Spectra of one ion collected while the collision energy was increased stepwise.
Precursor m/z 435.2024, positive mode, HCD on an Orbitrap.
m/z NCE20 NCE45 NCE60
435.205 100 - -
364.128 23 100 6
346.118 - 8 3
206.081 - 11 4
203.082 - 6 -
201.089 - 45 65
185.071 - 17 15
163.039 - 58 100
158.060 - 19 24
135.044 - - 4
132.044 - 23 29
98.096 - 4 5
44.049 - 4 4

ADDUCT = [M+H]+
FRAGMENTS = 364.128 C20H18N3O4+; 201.089 C11H11N3O+; 185.071 C11H9N2O+; 163.039 C9H7O3+; 158.060 C10H8NO+; 132.044 C8H6NO+
FORMULA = C24H26N4O4
SMILES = COC(=O)c1ccc(C(=O)NCc2nn(CCN3CCCC3)c(=O)c3ccccc23)cc1
